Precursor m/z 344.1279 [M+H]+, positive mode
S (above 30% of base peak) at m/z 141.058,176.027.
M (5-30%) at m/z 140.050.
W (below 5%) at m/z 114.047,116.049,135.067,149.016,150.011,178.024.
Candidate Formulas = C17H18ClN5O (+1.9 ppm), C11H20ClF2N5O3 (-4.8 ppm), C15H22NO6P (+6.3 ppm), C10H17N9O3S (+9.1 ppm), C8H19F2N9S2 (+9.7 ppm); 69 CHNOPSFCl formulas within 10 ppm
Formula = C17H18ClN5O
Fragments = 176.027 C10H7ClN+, 141.058 C10H7N+, 140.050 C10H6N+
Groups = methoxy; tertiary amine; benzene ring; pyridine; pyrrolidine; aryl chloride
Smiles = COC1CC(c2ncn[nH]2)N(Cc2ccc(Cl)c3cccnc23)C1
Instrument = Bruker timsTOF Pro 2
Collision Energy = 60 eV
Ccs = 175.2
